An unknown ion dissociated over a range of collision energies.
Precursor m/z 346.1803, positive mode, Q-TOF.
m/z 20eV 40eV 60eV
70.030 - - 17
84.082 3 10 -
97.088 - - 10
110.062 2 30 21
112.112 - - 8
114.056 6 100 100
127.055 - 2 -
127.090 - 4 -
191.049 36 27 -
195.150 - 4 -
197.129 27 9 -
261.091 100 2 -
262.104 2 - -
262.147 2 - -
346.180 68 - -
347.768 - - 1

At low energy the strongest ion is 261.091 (C10H17N2O4S+), but at high energy 114.056 (C5H8NO2+) outgrows it.
{"adduct": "[M+H]+", "fragments": "261.091 C10H17N2O4S+, 197.129 C10H17N2O2+, 191.049 C6H11N2O3S+, 114.056 C5H8NO2+, 84.082 C5H10N+, 70.030 C3H4NO+", "formula": "C15H27N3O4S", "name": "N-cyclopentyl-1-(morpholine-4-carbonyl)piperidine-3-sulfonamide", "smiles": "C1C(S(=O)(=O)NC2CCCC2)CCCN1C(=O)N1CCOCC1"}
